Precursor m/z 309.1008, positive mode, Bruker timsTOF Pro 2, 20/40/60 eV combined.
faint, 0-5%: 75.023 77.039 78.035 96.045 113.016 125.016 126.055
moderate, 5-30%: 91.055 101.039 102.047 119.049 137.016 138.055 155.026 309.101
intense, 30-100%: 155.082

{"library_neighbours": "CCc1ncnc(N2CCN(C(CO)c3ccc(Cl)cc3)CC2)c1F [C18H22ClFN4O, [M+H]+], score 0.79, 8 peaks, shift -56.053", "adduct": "[M+H]+", "candidate_formulas": "C8H16F4N4O2S (+1.7 ppm), C15H17ClN2O3 (+2.4 ppm), C11H15F3N4OS (+5.4 ppm); 56 CHNOPSFCl formulas within 10 ppm", "formula": "C15H17ClN2O3", "fragments": "155.082 C7H11N2O2+; 155.026 C8H8ClO+; 138.055 C7H8NO2+; 137.016 C8H6Cl+; 119.049 C8H7O+; 102.047 C8H6+; 101.039 C8H5+; 91.055 C7H7+", "smiles": "OCC(NCc1noc2c1COCC2)c1cccc(Cl)c1"}
